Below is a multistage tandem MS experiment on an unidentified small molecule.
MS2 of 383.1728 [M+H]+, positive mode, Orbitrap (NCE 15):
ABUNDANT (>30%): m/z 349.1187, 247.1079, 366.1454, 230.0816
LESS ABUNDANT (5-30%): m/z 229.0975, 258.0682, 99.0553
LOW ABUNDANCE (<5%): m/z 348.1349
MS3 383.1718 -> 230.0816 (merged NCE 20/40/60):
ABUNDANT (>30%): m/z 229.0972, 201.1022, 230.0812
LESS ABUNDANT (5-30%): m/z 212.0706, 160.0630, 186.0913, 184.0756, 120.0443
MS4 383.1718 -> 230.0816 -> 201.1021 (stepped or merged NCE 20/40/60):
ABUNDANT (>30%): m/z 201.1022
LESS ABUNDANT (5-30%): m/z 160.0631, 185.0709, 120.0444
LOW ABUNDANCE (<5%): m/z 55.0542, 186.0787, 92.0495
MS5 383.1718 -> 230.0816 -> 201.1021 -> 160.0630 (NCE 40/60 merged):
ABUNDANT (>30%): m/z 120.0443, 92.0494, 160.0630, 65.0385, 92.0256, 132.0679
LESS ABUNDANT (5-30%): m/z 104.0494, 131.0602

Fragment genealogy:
C20H23N4O4+ -(C7H11N3O)-> C13H12NO3+
FORMULA	C20H22N4O4
SMILES	c1(NC(=O)CCCCC(=O)Nc2ccccc2C(N)=O)ccccc1C(N)=O
NAME	N,N'-bis(2-carbamoylphenyl)hexanediamide
